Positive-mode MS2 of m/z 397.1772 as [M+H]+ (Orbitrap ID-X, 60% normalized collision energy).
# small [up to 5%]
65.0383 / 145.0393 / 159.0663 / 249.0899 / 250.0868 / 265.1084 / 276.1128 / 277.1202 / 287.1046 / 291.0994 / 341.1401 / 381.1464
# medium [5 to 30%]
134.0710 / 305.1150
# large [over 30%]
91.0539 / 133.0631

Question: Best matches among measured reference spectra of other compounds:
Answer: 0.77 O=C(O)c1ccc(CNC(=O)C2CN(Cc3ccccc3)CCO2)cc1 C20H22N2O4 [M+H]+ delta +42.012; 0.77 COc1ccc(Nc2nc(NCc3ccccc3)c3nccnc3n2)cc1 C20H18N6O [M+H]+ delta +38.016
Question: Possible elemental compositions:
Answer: C23H20N6O (+0.2 ppm), C12H25FN8O4S (-1.1 ppm), C15H30ClN4O4P (+1.5 ppm), C14H26ClF5N4O (-4.1 ppm), C12H22F2N8O5 (+4.5 ppm); 55 CHNOPSFCl formulas within 5 ppm
Question: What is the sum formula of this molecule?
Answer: C23H20N6O
Question: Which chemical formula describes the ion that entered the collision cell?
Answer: C23H21N6O+
Question: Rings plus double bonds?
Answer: 17
Question: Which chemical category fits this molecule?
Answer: Diazanaphthalenes / Benzodiazines
Question: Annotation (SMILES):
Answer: COc1cccc2c(NCc3ccccc3)nc(-n3c(N)nc4ccccc43)nc12
